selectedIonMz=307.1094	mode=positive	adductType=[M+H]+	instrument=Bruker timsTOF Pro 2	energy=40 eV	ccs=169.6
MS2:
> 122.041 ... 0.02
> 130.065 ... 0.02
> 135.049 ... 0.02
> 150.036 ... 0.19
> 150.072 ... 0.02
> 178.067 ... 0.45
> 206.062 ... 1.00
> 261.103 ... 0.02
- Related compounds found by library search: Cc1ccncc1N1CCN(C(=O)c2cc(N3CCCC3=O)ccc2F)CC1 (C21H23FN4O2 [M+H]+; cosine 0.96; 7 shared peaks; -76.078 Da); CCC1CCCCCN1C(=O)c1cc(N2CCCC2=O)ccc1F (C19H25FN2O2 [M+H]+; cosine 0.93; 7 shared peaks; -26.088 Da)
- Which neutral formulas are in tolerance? C8H21ClFN4O3P (-0.8 ppm), C15H15FN2O4 (+1.8 ppm), C12H16F2N2O5 (-2.0 ppm), C9H16FN6O3P (+5.1 ppm); 54 CHNOPSFCl formulas within 10 ppm
- Formula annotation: C15H15FN2O4
- What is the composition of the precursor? C15H16FN2O4+
- Proposed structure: c1cc(N2CCCC2=O)cc(C(=O)NC2(C(=O)O)CC2)c1F
